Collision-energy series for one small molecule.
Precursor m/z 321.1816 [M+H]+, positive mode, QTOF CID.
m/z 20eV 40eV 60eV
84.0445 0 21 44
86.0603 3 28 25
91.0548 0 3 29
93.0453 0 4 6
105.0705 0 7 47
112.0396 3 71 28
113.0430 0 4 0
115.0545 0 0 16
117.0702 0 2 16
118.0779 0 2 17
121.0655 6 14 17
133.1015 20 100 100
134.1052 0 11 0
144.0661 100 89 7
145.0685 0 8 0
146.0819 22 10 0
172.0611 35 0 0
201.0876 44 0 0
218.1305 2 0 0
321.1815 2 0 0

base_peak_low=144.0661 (C6H10NO3+); base_peak_high=133.1015 (C10H13+)
FORMULA: C17H24N2O4
SMILES: c1(CNC(=O)N2CCOC(C(=O)OC)C2)c(C)cc(C)cc1C
